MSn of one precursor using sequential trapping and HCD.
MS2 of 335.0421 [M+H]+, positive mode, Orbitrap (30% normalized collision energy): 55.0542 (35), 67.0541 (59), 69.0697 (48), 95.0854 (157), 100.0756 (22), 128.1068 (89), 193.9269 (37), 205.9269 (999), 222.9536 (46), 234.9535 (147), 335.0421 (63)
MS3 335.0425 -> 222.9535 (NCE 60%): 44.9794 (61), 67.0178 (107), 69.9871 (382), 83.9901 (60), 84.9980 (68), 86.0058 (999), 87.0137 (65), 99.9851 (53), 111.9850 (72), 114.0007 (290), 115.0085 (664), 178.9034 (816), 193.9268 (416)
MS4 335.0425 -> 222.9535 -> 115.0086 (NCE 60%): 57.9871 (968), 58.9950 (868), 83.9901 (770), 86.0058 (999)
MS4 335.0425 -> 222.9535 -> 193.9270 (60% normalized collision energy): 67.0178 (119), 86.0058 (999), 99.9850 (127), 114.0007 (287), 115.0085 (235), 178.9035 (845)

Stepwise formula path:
C12H20BrN2O2S+ -(C7H12O)-> C5H8BrN2OS+ -(CH3BrN)-> C4H5NOS+
C12H20BrN2O2S+ -(C7H12O)-> C5H8BrN2OS+ -(CH3N)-> C4H5BrNOS+
formula	C12H19BrN2O2S
smiles	COc1nsc(CNCC(CO)CC2CC2)c1Br
